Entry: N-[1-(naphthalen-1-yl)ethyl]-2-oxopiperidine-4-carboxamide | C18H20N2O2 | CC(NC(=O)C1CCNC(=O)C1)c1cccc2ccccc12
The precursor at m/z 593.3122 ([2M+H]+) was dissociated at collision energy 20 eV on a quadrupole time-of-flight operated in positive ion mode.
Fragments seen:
tall, over 30%: 297.1606
medium, 5 to 30%: 143.0822, 155.0863, 593.3124
CCS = 230.9
